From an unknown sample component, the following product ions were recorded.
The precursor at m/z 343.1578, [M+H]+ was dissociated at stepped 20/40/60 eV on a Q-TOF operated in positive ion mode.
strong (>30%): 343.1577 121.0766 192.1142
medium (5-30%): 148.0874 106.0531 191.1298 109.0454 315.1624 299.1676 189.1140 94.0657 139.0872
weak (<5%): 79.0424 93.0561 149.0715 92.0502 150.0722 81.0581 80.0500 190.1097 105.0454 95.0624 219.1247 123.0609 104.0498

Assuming [M+H]+, subtracting the adduct gives 343.1578 - 1.0073 = 342.1505 Da for the neutral.
Formula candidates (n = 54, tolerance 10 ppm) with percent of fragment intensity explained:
C15H20F2N4O3 +0.5 ppm, 87%
C9H21F2N8O2P +3.5 ppm, 88%
C18H19FN4O2 +3.9 ppm, 95%
C15H23FN4O2S -6.0 ppm, 87%
The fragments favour C18H19FN4O2 (+3.9 ppm; RDBE 11).
Interpretation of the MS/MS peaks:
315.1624 C17H20FN4O+, loss of carbon monoxide (CO)
299.1676 C17H20FN4+, loss of CO2
189.1140 C10H13N4+, loss of C8H7FO2
149.0715 C8H9N2O+, loss of C10H11FN2O
148.0874 C8H10N3+, loss of C10H10FNO2
109.0454 C7H6F+, loss of C11H14N4O2; fluorobenzyl
These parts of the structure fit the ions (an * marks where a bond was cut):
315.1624 *NCCN(C(=O)c1cc(N(C)C)ccn1)C(*)c1ccccc1F
149.0715 *C(=O)c1cc(N(C)C)ccn1
109.0454 *C(*)c1ccccc1F
Matched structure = 4-[4-(dimethylamino)pyridine-2-carbonyl]-3-(2-fluorophenyl)piperazin-2-one, C18H19FN4O2, C1CN(C(=O)c2cc(N(C)C)ccn2)C(c2ccccc2F)C(=O)N1
